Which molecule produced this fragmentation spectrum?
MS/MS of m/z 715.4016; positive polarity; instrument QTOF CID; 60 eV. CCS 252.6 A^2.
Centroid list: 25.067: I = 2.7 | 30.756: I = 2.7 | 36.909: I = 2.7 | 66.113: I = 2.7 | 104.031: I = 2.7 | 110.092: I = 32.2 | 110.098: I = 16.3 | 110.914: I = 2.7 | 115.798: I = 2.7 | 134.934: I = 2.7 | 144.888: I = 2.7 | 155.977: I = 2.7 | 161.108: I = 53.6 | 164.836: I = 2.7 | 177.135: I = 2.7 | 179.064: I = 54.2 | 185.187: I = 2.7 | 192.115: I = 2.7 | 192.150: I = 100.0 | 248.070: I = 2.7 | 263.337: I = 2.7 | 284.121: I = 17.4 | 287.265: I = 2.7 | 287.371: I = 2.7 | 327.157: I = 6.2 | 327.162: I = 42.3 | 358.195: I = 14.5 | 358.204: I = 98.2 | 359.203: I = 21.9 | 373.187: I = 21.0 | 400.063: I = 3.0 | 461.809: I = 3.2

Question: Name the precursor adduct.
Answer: [2M+H]+
Question: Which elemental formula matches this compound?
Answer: C19H24FN5O
Question: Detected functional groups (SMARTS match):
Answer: tertiary amine; aniline nitrogen; benzene ring; piperidine; imidazole; aryl fluoride
Question: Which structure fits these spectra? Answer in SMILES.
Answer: CN(CC1CCCN(C)C1c1cncn1C)c1nc2cc(F)ccc2o1
